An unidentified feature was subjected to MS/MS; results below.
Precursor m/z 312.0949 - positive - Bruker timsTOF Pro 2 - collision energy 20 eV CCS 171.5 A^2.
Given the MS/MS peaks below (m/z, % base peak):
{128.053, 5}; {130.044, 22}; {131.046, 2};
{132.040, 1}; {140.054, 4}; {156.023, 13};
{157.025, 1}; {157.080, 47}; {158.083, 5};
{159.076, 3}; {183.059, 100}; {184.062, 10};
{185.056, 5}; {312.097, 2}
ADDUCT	[M+H]+
FORMULA	C12H17N5OS2
SMILES	CCc1nnc(NC(=O)NCC(C)c2ncc(C)s2)s1
